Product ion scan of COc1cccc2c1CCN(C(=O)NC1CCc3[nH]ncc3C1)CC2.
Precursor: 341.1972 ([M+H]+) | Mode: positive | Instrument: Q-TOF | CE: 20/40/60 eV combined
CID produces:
# Big peaks
149.0965 [C10H13O+] 161.0962 [C11H13O+] 178.1232 [C11H16NO+] 204.1024 [C12H14NO2+] 341.1982 [C19H25N4O2+]
# Mid-size peaks
91.0544 [C7H7+] 121.0763 [C7H9N2+] 162.0936 [C10H12NO+]
CCS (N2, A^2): 175.9
